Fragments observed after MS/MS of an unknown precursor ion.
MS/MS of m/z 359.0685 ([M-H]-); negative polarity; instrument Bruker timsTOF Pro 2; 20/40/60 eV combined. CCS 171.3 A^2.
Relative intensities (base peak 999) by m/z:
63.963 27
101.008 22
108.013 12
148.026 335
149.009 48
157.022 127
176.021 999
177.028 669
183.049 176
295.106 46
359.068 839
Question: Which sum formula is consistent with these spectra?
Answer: C15H15F3N2O3S
Question: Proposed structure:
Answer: CCc1ccc(CS(=O)(=O)Nc2cc(C(F)(F)F)c[nH]c2=O)cc1
